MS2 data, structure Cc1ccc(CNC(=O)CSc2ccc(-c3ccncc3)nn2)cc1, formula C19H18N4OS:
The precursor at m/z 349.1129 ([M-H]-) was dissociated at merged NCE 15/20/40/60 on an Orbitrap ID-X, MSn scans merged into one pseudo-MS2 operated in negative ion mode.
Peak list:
57.976 29
64.019 115
65.040 32
96.004 51
102.035 137
116.051 52
117.046 41
141.046 86
142.066 526
168.057 631
173.030 386
174.038 999
188.029 38
201.037 106
202.044 694
349.116 142
